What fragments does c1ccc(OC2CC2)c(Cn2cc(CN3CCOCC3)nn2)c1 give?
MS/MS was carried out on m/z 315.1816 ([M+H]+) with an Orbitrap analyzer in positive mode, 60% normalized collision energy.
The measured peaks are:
[79.0539,4], [91.0539,100], [107.0488,33], [117.0696,5], [119.0852,10], [128.0617,4], [129.0696,3], [131.0489,3], [132.0567,16], [135.0914,3], [145.0646,3], [147.0802,4]
